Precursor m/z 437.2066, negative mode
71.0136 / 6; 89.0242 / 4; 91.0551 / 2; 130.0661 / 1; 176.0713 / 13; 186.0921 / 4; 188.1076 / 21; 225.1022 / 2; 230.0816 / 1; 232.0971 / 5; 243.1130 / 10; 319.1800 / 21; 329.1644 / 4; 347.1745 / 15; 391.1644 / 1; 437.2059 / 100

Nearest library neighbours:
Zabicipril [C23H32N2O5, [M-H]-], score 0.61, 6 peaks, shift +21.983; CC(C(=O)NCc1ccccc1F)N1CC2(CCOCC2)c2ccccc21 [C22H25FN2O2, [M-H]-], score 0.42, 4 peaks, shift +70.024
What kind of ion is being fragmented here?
[M-H]-
Candidate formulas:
C16H29F3N8OS (+0.4 ppm), C17H31F5N2O5 (-3.3 ppm), C25H30N2O5 (-3.6 ppm); 69 CHNOPSFCl formulas within 5 ppm
Deduce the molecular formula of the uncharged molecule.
C25H30N2O5
Give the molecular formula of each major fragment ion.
347.1745 C22H23N2O2-; 319.1800 C21H23N2O-; 243.1130 C14H15N2O2-; 188.1076 C12H14NO-; 176.0713 C10H10NO2-
Enter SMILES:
c12ccccc1CC(C(=O)O)N(C(=O)C(C)NC(CCc1ccccc1)C(=O)OCC)C2
Identify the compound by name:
quinapril
Instrument:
Orbitrap ID-X
Collision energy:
NCE 20
